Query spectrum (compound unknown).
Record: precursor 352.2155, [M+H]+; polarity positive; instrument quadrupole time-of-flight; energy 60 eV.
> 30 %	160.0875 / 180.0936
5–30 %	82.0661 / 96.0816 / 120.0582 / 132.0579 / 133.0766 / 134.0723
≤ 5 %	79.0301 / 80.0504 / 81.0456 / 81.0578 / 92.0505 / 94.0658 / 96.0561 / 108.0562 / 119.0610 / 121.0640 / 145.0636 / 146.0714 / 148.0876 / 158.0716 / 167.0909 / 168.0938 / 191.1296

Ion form [M+H]+; neutral M computed as 352.2155 - 1.0073 = 351.2082.
Mass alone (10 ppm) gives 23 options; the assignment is C17H26FN5O2, error +3.3 ppm, RDBE 7.
Main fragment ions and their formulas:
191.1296 C10H15N4+, loss of C7H12FNO2
180.0936 C9H11FN3+, loss of C8H16N2O2
168.0938 C8H11FN3+, loss of C9H16N2O2
146.0714 C8H8N3+, loss of C9H19FN2O2
133.0766 C8H9N2+, loss of C9H18FN3O2
96.0816 C6H10N+, loss of C11H17FN4O2
82.0661 C5H8N+, loss of C12H19FN4O2
Interpreted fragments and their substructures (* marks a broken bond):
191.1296 *C1CC(CN(*)C)N(c2ccncn2)C1
180.0936 *CC1CC(F)CN1c1ccncn1
168.0938 *C1CC(F)CN1c1ccncn1
146.0714 *C1CC(*)N(c2ccncn2)C1
Formula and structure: C17H26FN5O2; N(CC(=O)N(C)CC1CC(F)CN1c1ccncn1)C(=O)C(C)(C)C
